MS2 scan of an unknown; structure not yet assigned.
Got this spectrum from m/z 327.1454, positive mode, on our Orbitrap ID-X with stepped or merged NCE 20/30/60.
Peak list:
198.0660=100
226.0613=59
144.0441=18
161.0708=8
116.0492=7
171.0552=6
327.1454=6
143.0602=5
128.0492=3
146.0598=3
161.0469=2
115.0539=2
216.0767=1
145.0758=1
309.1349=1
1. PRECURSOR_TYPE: [M+H]+
2. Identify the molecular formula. C17H18N4O3
3. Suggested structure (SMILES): O=C(Cn1c(-c2nnco2)cc2ccccc21)NCC1CCCO1
